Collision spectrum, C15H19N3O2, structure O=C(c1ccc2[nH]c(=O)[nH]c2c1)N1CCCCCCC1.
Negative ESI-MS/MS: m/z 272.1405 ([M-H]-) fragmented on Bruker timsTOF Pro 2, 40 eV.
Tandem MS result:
- high (> 30 %): 272.141; 132.033
- mid (5–30 %): 133.040; 202.063; 188.046; 146.048; 160.028
- low (≤ 5 %): 158.036; 145.040; 244.108; 230.096
CCS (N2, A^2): 172.2
